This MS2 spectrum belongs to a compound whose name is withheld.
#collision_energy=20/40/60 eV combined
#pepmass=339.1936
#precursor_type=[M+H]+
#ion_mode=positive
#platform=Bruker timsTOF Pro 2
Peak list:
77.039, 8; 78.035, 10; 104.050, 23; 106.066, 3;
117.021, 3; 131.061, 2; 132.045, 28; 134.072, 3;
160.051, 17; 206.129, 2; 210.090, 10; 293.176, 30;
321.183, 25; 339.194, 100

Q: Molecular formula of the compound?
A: C18H22N6O
Q: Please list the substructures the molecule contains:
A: amide, benzene ring, pyrazole
Q: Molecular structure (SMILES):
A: Cn1nnc2ccc(C(=O)Nc3cc(CC4CCCCC4)n[nH]3)cc21
Q: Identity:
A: N-[3-(cyclohexylmethyl)-1H-pyrazol-5-yl]-1-methyl-1H-1,2,3-benzotriazole-6-carboxamide
